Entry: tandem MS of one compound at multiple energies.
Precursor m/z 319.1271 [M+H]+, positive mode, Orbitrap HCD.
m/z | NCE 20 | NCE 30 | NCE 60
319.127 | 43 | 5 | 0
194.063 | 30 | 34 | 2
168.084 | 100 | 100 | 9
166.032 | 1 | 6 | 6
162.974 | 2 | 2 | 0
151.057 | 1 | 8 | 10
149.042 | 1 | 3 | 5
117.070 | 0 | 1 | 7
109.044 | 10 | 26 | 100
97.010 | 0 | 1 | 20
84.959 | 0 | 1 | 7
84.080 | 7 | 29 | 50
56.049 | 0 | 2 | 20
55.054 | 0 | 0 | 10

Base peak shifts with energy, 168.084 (C9H14NS+) first, then 109.044 (C7H6F+) at the top of the ramp.
Question: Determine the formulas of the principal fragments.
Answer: 194.063 C10H12NOS+; 168.084 C9H14NS+; 109.044 C7H6F+; 97.010 C5H5S+; 84.080 C5H10N+; 56.049 C3H6N+
Question: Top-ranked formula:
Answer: C17H19FN2OS
Question: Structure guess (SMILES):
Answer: O=C(NCc1ccc(F)cc1)N1CCC(c2cccs2)CC1
